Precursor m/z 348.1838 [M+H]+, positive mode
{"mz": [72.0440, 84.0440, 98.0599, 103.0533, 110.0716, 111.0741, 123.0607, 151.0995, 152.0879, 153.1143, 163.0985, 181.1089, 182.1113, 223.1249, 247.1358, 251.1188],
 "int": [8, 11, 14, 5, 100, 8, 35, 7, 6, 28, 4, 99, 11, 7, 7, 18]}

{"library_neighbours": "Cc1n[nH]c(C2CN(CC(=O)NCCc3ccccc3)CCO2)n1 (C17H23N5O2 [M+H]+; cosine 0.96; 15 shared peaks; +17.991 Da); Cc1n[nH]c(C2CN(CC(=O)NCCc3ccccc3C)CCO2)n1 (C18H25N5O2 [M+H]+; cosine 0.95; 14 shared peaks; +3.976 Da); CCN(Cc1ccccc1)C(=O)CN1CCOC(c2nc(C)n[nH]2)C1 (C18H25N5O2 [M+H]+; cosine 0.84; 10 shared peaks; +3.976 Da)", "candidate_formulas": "C17H22FN5O2 (+2.2 ppm), C14H26ClF4N3 (+4.0 ppm), C13H28ClF2N3O3 (-6.3 ppm), C12H25N7O3S (+7.4 ppm); 40 CHNOPSFCl formulas within 10 ppm", "formula": "C17H22FN5O2", "fragments": "251.1188 C13H16FN2O2+; 181.1089 C8H13N4O+; 123.0607 C8H8F+; 110.0716 C5H8N3+; 98.0599 C5H8NO+", "smiles": "Cc1n[nH]c(C2CN(CC(=O)NCCc3ccc(F)cc3)CCO2)n1", "name": "N-[2-(4-fluorophenyl)ethyl]-2-[2-(3-methyl-1H-1,2,4-triazol-5-yl)morpholin-4-yl]acetamide", "instrument": "Bruker timsTOF Pro 2", "collision_energy": "40 eV", "ccs": "176.2"}
